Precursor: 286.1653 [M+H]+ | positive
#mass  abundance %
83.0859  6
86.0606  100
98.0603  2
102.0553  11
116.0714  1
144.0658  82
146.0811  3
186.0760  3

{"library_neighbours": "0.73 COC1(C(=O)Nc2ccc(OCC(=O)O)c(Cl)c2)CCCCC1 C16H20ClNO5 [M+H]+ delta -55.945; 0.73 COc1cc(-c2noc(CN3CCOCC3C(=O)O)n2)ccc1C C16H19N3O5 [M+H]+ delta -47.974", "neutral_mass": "285.1576", "formula": "C14H23NO5", "fragments": "144.0658 C6H10NO3+; 102.0553 C4H8NO2+; 86.0606 C4H8NO+", "rdbe": "4", "name": "2-{4-[2-(cyclohexyloxy)acetyl]morpholin-3-yl}acetic acid", "smiles": "O=C(O)CC1COCCN1C(=O)COC1CCCCC1", "instrument": "Bruker timsTOF Pro 2", "collision_energy": "40 eV", "ccs": "168.5"}
